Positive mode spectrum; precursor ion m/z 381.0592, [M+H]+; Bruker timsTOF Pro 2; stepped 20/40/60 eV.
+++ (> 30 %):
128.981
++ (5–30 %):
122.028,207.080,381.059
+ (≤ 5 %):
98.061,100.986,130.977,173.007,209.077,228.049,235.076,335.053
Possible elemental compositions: C21H13FO4S (+0.2 ppm), C14H21O6PS2 (+0.5 ppm), C13H17FN2O6S2 (+1.9 ppm), C21H16O3S2 (-5.7 ppm), C21H14Cl2N2O (+9.5 ppm); 195 CHNOPSFCl formulas within 10 ppm
Formula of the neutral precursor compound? C13H17FN2O6S2
Which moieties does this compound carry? carboxylic acid; amide; sulfonamide; morpholine; thiophene; aryl fluoride
Q: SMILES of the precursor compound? CS(=O)(=O)N(CC(=O)O)CC1CN(C(=O)c2ccc(F)s2)CCO1
Library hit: 2-(N-{[4-(5-fluorothiophene-2-carbonyl)morpholin-2-yl]methyl}methanesulfonamido)acetic acid
